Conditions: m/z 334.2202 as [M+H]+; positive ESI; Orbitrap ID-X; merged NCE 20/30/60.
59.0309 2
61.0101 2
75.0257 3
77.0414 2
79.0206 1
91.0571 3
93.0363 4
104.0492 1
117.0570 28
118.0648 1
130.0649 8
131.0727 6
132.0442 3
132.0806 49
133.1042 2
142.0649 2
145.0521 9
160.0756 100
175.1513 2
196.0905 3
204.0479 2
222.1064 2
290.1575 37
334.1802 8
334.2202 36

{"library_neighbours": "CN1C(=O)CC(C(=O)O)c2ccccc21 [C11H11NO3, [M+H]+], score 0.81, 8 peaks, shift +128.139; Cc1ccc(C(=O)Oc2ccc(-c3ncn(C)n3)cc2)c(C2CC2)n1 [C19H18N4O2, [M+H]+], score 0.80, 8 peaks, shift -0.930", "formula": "C19H31NO2Si", "precursor_ion": "C19H32NO2Si+", "fragments": "290.1575 C16H24NO2Si+, 160.0756 C10H10NO+, 145.0521 C9H7NO+, 132.0806 C9H10N+, 132.0442 C8H6NO+, 131.0727 C9H9N+, 130.0649 C9H8N+, 117.0570 C8H7N+", "smiles": "CC(C)[Si](OC1CCCC(=O)c2cccnc21)(C(C)C)C(C)C"}
